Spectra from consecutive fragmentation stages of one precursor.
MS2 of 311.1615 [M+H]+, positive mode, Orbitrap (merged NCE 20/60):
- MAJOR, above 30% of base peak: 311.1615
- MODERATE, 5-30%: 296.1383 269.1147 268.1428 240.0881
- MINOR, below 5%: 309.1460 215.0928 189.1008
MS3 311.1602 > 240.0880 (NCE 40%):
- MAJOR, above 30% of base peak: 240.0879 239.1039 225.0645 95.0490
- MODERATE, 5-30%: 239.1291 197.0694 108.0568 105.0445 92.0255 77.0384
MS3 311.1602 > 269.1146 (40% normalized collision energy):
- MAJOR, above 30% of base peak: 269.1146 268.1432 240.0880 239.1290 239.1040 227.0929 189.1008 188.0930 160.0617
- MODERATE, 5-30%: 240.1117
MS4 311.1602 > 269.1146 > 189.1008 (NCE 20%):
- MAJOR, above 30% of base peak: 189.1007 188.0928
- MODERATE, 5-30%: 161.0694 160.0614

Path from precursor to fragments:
C16H19N6O+ -(C4H9N)-> C12H10N5O+
C16H19N6O+ -(C3H6)-> C13H13N6O+ -(C4H2NO)-> C9H11N5+
- Which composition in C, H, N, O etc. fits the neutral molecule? C16H18N6O
- Structure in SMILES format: COc1ccc(Nc2nc(N3CCCC3)nc3[nH]ncc23)cc1
